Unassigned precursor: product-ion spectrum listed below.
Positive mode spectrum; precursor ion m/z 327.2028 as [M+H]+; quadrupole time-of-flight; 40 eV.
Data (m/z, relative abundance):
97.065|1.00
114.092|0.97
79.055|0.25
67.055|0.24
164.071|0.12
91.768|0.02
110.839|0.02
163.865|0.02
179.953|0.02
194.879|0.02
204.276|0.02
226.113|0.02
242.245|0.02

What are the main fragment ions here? 114.092 C6H12NO+, 97.065 C6H9O+, 79.055 C6H7+. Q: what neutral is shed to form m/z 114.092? C9H15N3O3. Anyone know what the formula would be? C15H26N4O4. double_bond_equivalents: 5. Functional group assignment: methoxy; urea. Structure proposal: CCC(COC)NC(=O)NC(c1nc(C)no1)C1CCOCC1. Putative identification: 3-(1-methoxybutan-2-yl)-1-[(3-methyl-1,2,4-oxadiazol-5-yl)(oxan-4-yl)methyl]urea.
